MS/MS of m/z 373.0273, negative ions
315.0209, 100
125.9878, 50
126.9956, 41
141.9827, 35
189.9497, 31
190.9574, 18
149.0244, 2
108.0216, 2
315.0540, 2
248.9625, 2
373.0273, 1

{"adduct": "[M-H]-", "candidate_formulas": "C14H15ClN2O6S (+1.7 ppm), C9H10ClF3N6O5 (-2.0 ppm), C10H8F2N8O4S (-3.1 ppm), C17H11ClF4O3 (+3.5 ppm), C8H7F5N8O2S (+3.5 ppm); 101 CHNOPSFCl formulas within 5 ppm", "formula": "C14H15ClN2O6S", "fragments": "315.0209 C12H12ClN2O4S-, 126.9956 C6H4ClO-, 125.9878 C6H3ClO-", "smiles": "CCc1onc(C)c1NS(=O)(=O)c1ccc(OCC(=O)O)c(Cl)c1", "instrument": "Orbitrap ID-X, MSn scans merged into one pseudo-MS2", "collision_energy": "merged NCE 15/20/40/60"}
